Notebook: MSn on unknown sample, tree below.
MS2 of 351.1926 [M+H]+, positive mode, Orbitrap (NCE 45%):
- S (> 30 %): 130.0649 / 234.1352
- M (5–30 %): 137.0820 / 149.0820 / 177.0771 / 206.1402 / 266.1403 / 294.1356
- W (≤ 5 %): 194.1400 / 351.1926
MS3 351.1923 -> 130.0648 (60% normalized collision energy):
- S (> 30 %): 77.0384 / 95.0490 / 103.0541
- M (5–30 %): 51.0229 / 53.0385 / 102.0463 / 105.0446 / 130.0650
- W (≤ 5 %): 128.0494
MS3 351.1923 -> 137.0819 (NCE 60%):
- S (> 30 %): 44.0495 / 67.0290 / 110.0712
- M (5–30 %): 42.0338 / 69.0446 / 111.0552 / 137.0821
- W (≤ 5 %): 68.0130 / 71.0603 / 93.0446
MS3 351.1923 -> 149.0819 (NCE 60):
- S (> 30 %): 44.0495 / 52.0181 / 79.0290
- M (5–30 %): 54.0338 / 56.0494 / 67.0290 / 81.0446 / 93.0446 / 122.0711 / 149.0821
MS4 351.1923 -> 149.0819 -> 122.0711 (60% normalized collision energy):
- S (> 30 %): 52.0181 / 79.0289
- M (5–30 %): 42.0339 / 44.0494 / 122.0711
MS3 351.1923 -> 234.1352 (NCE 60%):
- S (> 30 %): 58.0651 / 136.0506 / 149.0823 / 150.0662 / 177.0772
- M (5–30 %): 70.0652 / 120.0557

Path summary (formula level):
C19H23N6O+ -(C10H15N5O)-> C9H8N+
C19H23N6O+ -(C13H14N2O)-> C6H9N4+
C19H23N6O+ -(C12H14N2O)-> C7H9N4+ -(CHN)-> C6H8N3+
C19H23N6O+ -(C8H7N)-> C11H16N5O+
1. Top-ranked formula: C19H22N6O
2. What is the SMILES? c1nc(NC(=O)Cn2ccc3ccccc32)cc(N2CCN(C)CC2)n1
